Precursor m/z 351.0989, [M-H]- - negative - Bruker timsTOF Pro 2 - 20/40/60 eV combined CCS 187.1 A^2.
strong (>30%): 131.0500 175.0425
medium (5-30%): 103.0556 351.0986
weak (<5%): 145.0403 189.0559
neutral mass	352.1059
formula	C19H16N2O5
rdbe	13
smiles	Cc1c(C(=O)OCC(=O)Nc2ccccc2C(N)=O)oc2ccccc12
